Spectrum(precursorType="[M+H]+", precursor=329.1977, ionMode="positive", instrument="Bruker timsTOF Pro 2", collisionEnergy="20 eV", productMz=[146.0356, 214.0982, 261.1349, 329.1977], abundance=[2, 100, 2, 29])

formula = C18H24N4O2
groups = amide, methoxy, pyridine, pyrazole
name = 1-cyclopentyl-N-methyl-N-[(1s,3s)-3-methoxycyclobutyl]-1H-pyrazolo[3,4-b]pyridine-5-carboxamide
smiles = COC1CC(N(C)C(=O)c2cnc3c(cnn3C3CCCC3)c2)C1
